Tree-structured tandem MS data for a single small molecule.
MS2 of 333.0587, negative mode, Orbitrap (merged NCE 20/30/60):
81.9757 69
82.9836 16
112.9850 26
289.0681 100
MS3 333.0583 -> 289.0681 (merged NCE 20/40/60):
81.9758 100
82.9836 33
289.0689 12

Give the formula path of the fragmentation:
C12H17N2O5S2- -(CO2)-> C11H17N2O3S2-
{"adduct": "[M-H]-", "formula": "C12H18N2O5S2", "smiles": "CCOCC1CCCN(S(=O)(=O)c2csnc2C(=O)O)C1"}
